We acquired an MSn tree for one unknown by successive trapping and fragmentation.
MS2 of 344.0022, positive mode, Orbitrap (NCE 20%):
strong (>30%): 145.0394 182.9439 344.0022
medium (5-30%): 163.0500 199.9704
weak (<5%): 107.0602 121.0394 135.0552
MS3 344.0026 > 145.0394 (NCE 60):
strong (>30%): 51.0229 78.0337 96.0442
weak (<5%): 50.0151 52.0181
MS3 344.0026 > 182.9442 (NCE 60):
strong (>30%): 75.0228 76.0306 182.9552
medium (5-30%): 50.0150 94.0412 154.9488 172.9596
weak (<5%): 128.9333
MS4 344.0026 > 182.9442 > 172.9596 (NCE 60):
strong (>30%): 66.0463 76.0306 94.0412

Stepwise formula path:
C15H11BrN3O2+ -(C7H6BrNO)-> C8H5N2O+
C15H11BrN3O2+ -(C8H7N3O)-> C7H4BrO+
Question: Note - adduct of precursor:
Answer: [M+H]+
Question: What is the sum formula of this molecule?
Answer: C15H10BrN3O2
Question: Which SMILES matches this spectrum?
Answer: O=C(Nc1cc(-c2ccccn2)no1)c1ccccc1Br
Question: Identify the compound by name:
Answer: 2-BROMO-N-[3-(PYRIDIN-2-YL)-1,2-OXAZOL-5-YL]BENZAMIDE
